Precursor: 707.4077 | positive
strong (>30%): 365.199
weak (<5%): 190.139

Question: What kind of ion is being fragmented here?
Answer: [2M+Na]+
Question: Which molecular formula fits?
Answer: C16H30N4O2S
Question: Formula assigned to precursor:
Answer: C32H60N8NaO4S2+
Question: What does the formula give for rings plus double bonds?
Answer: 4
Question: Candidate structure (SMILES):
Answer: CC(C)n1cc(S(=O)(=O)N(CCN(C)C)C2CCCCC2)cn1
Question: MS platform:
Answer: Bruker timsTOF Pro 2
Question: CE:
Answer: 40 eV
Question: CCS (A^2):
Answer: 267.2
